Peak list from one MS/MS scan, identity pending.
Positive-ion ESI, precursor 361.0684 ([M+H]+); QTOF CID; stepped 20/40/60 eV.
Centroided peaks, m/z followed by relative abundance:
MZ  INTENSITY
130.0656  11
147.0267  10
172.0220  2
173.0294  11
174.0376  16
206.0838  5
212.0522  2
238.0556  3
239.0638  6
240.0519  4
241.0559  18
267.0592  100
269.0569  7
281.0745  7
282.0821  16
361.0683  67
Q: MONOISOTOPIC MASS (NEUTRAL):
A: 360.0602
Q: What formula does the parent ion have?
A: C17H17N2O3S2+
Q: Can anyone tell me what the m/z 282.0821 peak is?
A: C16H14N2OS+
Q: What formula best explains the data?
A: C17H16N2O3S2
Q: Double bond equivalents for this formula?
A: 11
Q: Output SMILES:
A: CC1Cc2cc(-c3csc(-c4ccco4)n3)ccc2N1S(C)(=O)=O
